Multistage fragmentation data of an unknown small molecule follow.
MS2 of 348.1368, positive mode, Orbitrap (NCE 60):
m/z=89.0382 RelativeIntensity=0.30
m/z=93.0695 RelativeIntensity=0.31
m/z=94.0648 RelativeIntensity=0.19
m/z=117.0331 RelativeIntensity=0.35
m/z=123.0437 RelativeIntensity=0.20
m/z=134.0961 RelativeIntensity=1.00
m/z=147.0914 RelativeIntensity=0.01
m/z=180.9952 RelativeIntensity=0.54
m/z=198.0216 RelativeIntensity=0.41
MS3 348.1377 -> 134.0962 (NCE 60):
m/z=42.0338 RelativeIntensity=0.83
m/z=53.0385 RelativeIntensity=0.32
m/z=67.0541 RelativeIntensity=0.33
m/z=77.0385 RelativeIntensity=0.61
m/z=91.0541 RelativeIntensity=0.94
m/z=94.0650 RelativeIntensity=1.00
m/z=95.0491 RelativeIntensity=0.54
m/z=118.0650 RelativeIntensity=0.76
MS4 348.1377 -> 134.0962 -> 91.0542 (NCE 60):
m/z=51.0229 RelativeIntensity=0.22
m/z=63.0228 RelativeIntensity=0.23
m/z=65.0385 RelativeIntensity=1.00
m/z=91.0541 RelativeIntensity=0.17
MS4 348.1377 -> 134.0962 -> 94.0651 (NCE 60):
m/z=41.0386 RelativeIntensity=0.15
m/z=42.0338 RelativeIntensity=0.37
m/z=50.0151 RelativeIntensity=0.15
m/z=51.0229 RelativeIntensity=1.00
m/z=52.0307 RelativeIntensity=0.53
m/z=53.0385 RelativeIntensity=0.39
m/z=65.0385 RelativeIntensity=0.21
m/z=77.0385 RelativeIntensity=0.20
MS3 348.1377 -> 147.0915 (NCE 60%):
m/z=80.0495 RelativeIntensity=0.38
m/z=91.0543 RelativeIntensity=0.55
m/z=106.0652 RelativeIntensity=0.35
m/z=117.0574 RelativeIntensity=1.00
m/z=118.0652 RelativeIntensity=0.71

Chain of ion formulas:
C17H22N3O3S+ -(C8H10N2O3S)-> C9H12N+ -(C2H5N)-> C7H7+
C17H22N3O3S+ -(C8H10N2O3S)-> C9H12N+ -(C3H4)-> C6H8N+
C17H22N3O3S+ -(C8H11NO3S)-> C9H11N2+
Q: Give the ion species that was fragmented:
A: [M+H]+
Q: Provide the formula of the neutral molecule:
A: C17H21N3O3S
Q: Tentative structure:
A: N1(C(=O)c2cccc(S(N)(=O)=O)c2C)CCCC1c1cccn1C
